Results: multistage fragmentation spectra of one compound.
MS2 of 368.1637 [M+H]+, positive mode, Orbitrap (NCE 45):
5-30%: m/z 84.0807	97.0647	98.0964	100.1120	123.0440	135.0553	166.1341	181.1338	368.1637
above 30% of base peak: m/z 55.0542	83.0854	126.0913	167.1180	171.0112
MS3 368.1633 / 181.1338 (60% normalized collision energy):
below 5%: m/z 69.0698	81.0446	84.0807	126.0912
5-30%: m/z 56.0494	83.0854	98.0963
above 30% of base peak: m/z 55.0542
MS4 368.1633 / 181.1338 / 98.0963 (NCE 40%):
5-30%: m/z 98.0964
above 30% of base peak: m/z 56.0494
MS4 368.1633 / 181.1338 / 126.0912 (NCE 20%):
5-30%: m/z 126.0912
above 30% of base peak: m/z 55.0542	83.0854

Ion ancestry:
C17H26N3O4S+, minus C7H9NO3S gives C10H17N2O+, minus C4H5NO gives C6H12N+
C17H26N3O4S+, minus C7H9NO3S gives C10H17N2O+, minus C3H5N gives C7H12NO+
FORMULA: C17H25N3O4S
SMILES: COc1ccc(S(=O)(=O)N2CC(NC(=O)N3CCC(C)CC3)C2)cc1
